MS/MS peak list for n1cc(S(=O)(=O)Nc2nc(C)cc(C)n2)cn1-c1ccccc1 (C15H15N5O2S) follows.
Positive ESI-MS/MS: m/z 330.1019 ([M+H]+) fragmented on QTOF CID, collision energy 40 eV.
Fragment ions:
95.061:31[C5H7N2+] 104.050:43 115.055:43 122.072:35[C6H8N3+] 123.079:21 145.077:63[C9H9N2+] 186.034:100 207.023:14[C9H7N2O2S+]
CCS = 180.2
